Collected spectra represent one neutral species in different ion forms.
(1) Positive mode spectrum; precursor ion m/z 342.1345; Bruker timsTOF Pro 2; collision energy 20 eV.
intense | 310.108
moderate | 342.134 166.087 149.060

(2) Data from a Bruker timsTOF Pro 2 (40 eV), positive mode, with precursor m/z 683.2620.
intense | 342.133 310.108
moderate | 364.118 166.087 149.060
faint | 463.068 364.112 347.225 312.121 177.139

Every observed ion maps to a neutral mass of 341.1272 from 342.1345 as [M+H]+, 341.1274 from 683.2620 as [2M+H]+.
Molecular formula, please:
C19H19NO5
Fragmentation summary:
from the [2M+H]+ precursor, 342.133 C19H20NO5+, 310.108 C18H16NO4+, 166.087 C9H12NO2+, 149.060 C9H9O2+
Propose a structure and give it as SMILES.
COC(=O)c1ccc(C)c(NC(=O)Cc2ccc3c(c2)OCCO3)c1
